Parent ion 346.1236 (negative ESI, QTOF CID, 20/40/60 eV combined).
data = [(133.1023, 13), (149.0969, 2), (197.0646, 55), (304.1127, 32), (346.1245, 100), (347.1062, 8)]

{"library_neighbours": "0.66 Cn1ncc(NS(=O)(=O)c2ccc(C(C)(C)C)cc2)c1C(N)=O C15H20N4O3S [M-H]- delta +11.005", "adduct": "[M-H]-", "candidate_formulas": "C25H17NO (-0.4 ppm), C17H21N3O3S (+1.5 ppm), C14H19F2N3O5 (+4.6 ppm), C9H26ClN7OS2 (-5.8 ppm); 71 CHNOPSFCl formulas within 10 ppm", "formula": "C17H21N3O3S", "precursor_ion": "C17H20N3O3S-", "fragments": "304.1127 C15H18N3O2S-; 197.0646 C10H13O2S-; 133.1023 C10H13-", "smiles": "CC(=O)Nc1ncccc1NS(=O)(=O)c1ccc(CC(C)C)cc1"}
